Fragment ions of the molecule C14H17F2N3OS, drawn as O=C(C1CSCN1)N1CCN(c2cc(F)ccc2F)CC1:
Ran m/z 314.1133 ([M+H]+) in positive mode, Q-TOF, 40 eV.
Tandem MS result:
high [>30%]: m/z 88.022
mid [5-30%]: m/z 90.038 156.062 168.062 196.081 197.089 199.104 211.105
CCS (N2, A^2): 176.8
